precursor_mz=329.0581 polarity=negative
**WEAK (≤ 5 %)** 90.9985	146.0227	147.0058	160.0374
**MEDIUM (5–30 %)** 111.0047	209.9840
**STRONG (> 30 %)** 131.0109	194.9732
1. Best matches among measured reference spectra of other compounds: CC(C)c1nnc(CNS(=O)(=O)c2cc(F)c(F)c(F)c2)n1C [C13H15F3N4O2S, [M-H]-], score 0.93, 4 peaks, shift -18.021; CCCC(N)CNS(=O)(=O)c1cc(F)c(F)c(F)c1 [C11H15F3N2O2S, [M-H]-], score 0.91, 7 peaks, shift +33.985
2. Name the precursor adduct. [M-H]-
3. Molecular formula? C14H13F3N2O2S
4. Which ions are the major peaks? 209.9840 C6H3F3NO2S-; 194.9732 C6H2F3O2S-; 131.0109 C6H2F3-; 111.0047 C6HF2-
5. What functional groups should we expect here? primary amine; sulfonamide; benzene ring; aryl fluoride
6. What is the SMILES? NC(CNS(=O)(=O)c1cc(F)c(F)c(F)c1)c1ccccc1
7. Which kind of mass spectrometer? Bruker timsTOF Pro 2
8. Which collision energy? 40 eV
9. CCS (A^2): 169.7
